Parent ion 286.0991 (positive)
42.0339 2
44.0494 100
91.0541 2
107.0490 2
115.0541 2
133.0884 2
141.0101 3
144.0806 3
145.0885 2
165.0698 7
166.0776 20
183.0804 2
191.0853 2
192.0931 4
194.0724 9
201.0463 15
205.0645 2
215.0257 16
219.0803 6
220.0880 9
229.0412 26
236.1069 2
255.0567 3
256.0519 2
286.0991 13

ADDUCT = [M+H]+
FORMULA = C17H16ClNO
CLASS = Dibenzoxepines
SMILES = CN1CC2c3ccccc3Oc3ccc(Cl)cc3C2C1
NAME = Asenapine
INSTRUMENT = Orbitrap ID-X
COLLISION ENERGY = 45% (normalized)
